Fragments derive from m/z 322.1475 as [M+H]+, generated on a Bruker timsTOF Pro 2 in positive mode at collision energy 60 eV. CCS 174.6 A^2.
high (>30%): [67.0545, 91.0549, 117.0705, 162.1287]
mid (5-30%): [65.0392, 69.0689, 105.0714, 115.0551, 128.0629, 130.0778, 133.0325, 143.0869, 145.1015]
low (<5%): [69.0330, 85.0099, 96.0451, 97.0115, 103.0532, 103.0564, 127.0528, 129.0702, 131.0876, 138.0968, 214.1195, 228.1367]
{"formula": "C17H23NO3S", "smiles": "O=C(C1CCS(=O)(=O)CC1)N1CCC(Cc2ccccc2)C1"}
